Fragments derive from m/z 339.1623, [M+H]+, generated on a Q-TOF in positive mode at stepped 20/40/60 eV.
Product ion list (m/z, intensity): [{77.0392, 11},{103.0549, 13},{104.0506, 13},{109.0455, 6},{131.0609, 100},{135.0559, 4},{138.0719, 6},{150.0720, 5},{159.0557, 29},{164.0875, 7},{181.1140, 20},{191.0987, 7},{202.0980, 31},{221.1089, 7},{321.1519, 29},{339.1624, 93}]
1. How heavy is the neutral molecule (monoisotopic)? 338.1543
2. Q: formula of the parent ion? C19H20FN4O+
3. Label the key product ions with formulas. 321.1519 C19H18FN4+, 202.0980 C11H12N3O+, 181.1140 C10H14FN2+, 159.0557 C9H7N2O+, 131.0609 C8H7N2+
4. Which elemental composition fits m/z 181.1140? C10H14FN2+
5. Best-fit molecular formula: C19H19FN4O
6. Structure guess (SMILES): N1(C(=O)Cn2cc3ccccc3n2)CCNCC1c1cccc(F)c1
